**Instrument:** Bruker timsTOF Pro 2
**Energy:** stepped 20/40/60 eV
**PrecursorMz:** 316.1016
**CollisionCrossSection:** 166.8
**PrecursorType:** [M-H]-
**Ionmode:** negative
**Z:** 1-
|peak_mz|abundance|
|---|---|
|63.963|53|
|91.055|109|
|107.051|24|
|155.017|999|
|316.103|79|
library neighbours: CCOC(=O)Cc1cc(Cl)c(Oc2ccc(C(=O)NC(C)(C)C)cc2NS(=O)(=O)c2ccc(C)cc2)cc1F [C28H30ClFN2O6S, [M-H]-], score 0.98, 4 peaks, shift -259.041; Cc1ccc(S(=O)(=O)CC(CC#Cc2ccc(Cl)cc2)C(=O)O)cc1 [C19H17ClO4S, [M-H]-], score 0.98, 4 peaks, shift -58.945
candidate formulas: C17H19NO3S (+1.0 ppm), C14H17F2NO5 (+4.4 ppm), C16H22Cl2FN (-7.7 ppm); 48 CHNOPSFCl formulas within 10 ppm
formula: C17H19NO3S
rdbe: 9
smiles: Cc1ccc(S(=O)(=O)CCC(=O)Nc2ccccc2C)cc1
